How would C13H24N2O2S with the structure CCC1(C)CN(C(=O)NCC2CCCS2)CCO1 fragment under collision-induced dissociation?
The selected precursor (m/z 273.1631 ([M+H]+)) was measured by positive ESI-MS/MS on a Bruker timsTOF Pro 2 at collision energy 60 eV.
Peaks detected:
strong (>30%): 101.0422
medium (5-30%): 67.0560 70.0290 73.0114 80.0507 94.0661
weak (<5%): 84.0813 99.0277
CCS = 163.2
